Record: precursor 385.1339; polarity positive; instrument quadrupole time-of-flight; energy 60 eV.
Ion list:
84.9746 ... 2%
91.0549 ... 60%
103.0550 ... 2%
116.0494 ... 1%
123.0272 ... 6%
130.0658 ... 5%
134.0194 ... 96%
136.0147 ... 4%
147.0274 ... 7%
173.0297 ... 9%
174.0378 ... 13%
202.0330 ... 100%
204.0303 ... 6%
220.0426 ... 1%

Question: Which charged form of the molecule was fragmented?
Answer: [M+H]+
Question: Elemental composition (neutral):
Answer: C19H20N4O3S
Question: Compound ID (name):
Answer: 2-[(2R,4R)-1-(2-benzyl-1,3-thiazole-4-carbonyl)-4-methoxypyrrolidin-2-yl]-5-methyl-1,3,4-oxadiazole
Question: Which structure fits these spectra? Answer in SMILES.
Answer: COC1CC(c2nnc(C)o2)N(C(=O)c2csc(Cc3ccccc3)n2)C1
